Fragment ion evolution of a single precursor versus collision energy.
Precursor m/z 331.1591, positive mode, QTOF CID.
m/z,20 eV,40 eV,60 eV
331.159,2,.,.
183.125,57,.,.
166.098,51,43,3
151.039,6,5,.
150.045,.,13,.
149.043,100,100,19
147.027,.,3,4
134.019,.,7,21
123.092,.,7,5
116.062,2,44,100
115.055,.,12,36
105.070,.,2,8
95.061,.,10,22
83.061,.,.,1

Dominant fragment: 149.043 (C9H9S+) at low energy, 116.062 (C9H8+) at high energy.
Q: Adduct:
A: [M+H]+
Q: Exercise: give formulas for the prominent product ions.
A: 183.125 C8H15N4O+; 166.098 C8H12N3O+; 149.043 C9H9S+; 134.019 C8H6S+; 116.062 C9H8+; 115.055 C9H7+; 95.061 C5H7N2+
Q: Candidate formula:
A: C17H22N4OS
Q: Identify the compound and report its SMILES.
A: Cc1[nH]ncc1CCCNC(=O)NC1CCSc2ccccc21
